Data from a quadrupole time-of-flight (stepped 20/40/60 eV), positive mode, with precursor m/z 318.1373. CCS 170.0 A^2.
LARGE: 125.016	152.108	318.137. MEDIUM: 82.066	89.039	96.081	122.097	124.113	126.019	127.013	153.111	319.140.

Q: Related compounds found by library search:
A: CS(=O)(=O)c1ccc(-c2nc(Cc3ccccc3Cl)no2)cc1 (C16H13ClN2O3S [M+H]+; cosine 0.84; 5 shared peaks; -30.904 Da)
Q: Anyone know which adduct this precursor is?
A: [M+H]+
Q: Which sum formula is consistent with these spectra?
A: C17H20ClN3O
Q: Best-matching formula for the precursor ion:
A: C17H21ClN3O+
Q: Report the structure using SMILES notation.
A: Clc1ccc(Cc2noc(C3CCN(C4CC4)CC3)n2)cc1
Q: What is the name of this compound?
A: 4-{3-[(4-chlorophenyl)methyl]-1,2,4-oxadiazol-5-yl}-1-cyclopropylpiperidine
